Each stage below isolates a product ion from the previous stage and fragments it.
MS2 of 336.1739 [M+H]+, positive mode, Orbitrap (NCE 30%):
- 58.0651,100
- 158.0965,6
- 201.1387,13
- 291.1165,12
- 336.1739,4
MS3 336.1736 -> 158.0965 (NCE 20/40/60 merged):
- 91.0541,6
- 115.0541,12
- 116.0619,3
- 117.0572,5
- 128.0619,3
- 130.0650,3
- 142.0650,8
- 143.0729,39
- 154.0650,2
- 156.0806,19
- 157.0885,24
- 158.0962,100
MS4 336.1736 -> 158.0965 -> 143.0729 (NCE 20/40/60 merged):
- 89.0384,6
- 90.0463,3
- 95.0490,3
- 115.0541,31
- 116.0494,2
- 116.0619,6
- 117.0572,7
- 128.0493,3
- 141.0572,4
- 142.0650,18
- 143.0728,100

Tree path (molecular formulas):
C17H26N3O2S+ -(C6H14N2O2S)-> C11H12N+ -(CH3)-> C10H9N+
Question: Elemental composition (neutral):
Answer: C17H25N3O2S
Question: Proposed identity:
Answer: Almotriptan
Question: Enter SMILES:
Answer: CN(C)CCc1c[nH]c2ccc(CS(=O)(=O)N3CCCC3)cc12
